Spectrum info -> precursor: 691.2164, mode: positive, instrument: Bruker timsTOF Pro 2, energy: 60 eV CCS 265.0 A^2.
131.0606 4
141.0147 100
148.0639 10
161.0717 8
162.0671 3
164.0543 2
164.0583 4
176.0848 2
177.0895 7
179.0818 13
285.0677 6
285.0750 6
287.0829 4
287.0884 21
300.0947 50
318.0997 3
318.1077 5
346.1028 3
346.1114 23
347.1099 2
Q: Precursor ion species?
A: [2M+H]+
Q: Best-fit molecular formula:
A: C16H13F2N5O2
Q: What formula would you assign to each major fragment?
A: 346.1114 C16H14F2N5O2+; 141.0147 C7H3F2O+
Q: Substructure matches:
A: amide, methoxy, benzene ring, aryl fluoride
Q: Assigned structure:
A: COc1ccc(NC(=O)c2ccc(F)cc2F)cc1-n1nnnc1C
Q: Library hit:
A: 2,4-difluoro-N-[4-methoxy-3-(5-methyl-1H-1,2,3,4-tetrazol-1-yl)phenyl]benzamide
